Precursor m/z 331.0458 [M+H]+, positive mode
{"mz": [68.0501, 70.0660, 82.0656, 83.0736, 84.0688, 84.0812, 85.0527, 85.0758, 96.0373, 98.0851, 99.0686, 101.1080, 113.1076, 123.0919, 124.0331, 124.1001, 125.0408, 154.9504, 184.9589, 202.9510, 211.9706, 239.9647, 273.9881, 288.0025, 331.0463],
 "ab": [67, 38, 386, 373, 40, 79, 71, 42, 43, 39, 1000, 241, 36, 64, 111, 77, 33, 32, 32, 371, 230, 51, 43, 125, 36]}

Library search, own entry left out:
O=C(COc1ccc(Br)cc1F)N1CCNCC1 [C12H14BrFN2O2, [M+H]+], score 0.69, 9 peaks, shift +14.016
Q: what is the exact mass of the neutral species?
330.0379
Best-fit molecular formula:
C13H16BrFN2O2
What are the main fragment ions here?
99.0686 C5H9NO+, 83.0736 C5H9N+, 82.0656 C5H8N+
Assign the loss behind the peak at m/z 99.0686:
C8H8BrFNO
Propose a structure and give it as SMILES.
C1CCNCCN1C(=O)COc1ccc(Br)cc1F
Instrument:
Bruker timsTOF Pro 2
Energy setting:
40 eV
CCS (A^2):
167.2
